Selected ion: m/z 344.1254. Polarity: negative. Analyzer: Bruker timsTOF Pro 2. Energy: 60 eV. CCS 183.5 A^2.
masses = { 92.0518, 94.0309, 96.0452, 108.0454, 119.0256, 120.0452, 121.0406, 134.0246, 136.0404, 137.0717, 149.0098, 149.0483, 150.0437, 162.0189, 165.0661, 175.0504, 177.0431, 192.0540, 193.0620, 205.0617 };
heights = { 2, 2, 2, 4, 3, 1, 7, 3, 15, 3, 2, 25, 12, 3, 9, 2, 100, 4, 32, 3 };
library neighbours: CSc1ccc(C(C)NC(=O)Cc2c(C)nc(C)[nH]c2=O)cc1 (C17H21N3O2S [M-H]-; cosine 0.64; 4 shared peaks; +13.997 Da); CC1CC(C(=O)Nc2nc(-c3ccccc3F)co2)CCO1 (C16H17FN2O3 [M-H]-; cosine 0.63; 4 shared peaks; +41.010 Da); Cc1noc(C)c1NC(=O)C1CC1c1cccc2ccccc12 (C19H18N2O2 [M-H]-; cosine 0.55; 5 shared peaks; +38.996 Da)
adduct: [M-H]-
formula: C17H19N3O5
smiles: COc1cc(NC(=O)c2cccnc2O)c(C(=O)N(C)C)cc1OC
